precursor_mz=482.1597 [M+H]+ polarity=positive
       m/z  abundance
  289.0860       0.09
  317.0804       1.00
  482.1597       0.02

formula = C29H23NO6
fragments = 317.0804 C20H13O4+, 289.0860 C19H13O3+
name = EiM07-29223
smiles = Cc1c(CC(=O)NC(Cc2ccccc2)C(=O)O)c(=O)oc2cc3occ(-c4ccccc4)c3cc12
instrument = Orbitrap ID-X
collision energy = NCE 15%
